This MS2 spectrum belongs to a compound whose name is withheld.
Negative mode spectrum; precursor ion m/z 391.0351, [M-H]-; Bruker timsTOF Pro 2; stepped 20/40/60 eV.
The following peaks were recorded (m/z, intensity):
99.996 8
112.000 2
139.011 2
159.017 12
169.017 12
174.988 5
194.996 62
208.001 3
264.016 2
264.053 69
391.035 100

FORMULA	C15H13Cl2F3N4O
SMILES	O=C(c1cc(Cl)c[nH]1)N1CCN(c2ncc(C(F)(F)F)cc2Cl)CC1
